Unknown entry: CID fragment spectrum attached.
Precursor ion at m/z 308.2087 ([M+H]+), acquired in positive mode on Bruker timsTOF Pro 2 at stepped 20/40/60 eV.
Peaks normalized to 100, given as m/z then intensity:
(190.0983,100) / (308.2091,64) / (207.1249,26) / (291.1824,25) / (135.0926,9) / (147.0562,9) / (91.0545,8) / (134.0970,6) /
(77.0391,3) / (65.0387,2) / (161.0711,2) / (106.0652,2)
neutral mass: 307.2008
formula: C15H25N5O2
groups: amide; tertiary amine; piperidine; pyrazole
smiles: CCC(C)NC(=O)CN1CCCC(c2cc(C(N)=O)[nH]n2)C1
name: 3-(1-{[(butan-2-yl)carbamoyl]methyl}piperidin-3-yl)-1H-pyrazole-5-carboxamide
